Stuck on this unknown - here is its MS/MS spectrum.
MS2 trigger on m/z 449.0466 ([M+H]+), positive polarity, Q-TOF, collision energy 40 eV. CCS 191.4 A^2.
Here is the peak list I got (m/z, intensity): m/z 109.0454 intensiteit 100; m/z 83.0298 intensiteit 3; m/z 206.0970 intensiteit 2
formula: C17H13ClF4N4O2S
smiles: Cc1c(NS(=O)(=O)c2ccc(Cl)cc2C(F)(F)F)nnn1Cc1ccccc1F
